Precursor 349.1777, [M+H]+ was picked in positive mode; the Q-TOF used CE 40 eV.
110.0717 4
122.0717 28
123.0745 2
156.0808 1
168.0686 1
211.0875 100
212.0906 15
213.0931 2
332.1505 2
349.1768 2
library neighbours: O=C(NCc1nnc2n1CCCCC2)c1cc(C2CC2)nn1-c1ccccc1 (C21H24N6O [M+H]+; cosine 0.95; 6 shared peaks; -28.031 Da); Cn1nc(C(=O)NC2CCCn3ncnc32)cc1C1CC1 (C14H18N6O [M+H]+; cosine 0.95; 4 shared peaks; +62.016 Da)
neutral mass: 348.1699
formula: C19H20N6O
smiles: O=C(NCc1nnc2n1CCC2)c1cc(C2CC2)nn1-c1ccccc1
